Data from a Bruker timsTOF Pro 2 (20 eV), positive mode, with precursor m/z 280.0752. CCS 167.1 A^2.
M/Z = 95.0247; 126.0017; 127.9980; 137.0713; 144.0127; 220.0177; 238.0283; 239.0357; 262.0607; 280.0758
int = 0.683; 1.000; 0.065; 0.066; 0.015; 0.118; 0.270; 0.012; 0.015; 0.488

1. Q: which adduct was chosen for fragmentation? [M+H]+
2. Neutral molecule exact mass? 279.0678
3. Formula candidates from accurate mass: C12H13N3O3S (+0.6 ppm), C10H15F2N3S2 (+1.4 ppm), C8H17F3NO2PS (+3.4 ppm), C11H16Cl2FN3 (-9.3 ppm); 41 CHNOPSFCl formulas within 10 ppm
4. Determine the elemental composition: C12H13N3O3S
5. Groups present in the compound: carboxylic acid; amide; thiophene; pyrazole
6. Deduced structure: CCCn1nccc1C(=O)Nc1cc(C(=O)O)cs1
